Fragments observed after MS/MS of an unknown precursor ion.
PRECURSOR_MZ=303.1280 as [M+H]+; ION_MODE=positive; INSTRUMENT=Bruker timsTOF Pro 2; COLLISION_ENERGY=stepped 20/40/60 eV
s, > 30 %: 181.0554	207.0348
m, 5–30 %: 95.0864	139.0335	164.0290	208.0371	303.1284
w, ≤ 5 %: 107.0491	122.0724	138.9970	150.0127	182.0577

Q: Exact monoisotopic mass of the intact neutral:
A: 302.1201
Q: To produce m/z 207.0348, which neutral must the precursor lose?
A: C7H12
Q: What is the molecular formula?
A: C15H18N4OS
Q: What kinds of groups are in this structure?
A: amide, pyrazole, thiazole
Q: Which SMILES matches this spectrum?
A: Cn1cc(-c2csc(NC(=O)CC3=CCCCC3)n2)cn1
